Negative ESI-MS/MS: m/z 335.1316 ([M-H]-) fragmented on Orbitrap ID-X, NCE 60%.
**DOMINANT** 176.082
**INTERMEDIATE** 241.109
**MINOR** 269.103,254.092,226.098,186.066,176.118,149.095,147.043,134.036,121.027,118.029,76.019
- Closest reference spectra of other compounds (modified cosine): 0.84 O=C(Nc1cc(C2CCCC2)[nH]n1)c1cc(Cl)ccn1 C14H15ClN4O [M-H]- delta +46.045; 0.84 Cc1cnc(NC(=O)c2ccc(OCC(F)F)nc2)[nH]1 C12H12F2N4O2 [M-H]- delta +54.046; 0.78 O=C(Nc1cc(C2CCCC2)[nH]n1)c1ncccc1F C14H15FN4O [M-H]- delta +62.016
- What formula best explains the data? C16H18F2N4O2
- Putative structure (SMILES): O=C(Nc1cc(C2CCCC2)[nH]n1)c1ccc(OCC(F)F)nc1
